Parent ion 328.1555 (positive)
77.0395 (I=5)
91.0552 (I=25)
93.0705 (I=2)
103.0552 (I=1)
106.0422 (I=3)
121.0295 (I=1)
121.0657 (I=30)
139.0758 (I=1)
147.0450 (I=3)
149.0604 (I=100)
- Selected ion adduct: [M+H]+
- Deduce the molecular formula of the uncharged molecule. C19H21NO4
- Determine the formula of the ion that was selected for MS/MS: C19H22NO4+
- Assign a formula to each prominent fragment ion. 149.0604 C9H9O2+, 121.0657 C8H9O+, 91.0552 C7H7+
- Single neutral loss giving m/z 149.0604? C10H13NO2
- Any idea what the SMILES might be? COc1cc(C(=O)N(C)CC2COc3ccccc3O2)ccc1C
- MS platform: Bruker timsTOF Pro 2
- Which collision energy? 40 eV
- Collision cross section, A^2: 176.2
